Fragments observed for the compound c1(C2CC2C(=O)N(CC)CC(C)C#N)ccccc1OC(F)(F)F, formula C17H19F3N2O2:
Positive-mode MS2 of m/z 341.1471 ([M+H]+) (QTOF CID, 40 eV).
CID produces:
|#|Mass|RA|ion|
|:-:|:-:|:-:|:-:|
|1|229.0475|713|C11H8F3O2+|
|2|211.0371|176|C11H6F3O+|
|3|201.0529|207|C10H8F3O+|
|4|143.0500|788||
|5|142.0661|287||
|6|115.0551|999||
|7|111.0559|187||
